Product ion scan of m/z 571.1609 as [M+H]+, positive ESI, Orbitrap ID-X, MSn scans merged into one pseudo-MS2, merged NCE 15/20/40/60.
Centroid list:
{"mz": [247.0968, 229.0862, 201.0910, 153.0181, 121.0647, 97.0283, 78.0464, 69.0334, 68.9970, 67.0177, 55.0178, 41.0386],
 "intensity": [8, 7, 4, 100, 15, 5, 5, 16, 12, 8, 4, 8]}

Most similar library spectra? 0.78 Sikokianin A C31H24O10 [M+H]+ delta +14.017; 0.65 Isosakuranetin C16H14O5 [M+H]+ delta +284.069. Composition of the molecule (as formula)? C32H26O10. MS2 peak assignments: 247.0968 C14H15O4+; 229.0862 C14H13O3+; 153.0181 C7H5O4+; 121.0647 C8H9O+; 97.0283 C5H5O2+; 78.0464 C6H6+; 67.0177 C4H3O+; 41.0386 C3H5+. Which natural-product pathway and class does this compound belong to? Shikimates and Phenylpropanoids; Flavonoids. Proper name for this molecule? (-)-CHAMAEJASMENIN B. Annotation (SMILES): COc1ccc(C2Oc3cc(O)cc(O)c3C(=O)C2C2C(=O)c3c(O)cc(O)cc3OC2c2ccc(OC)cc2)cc1.
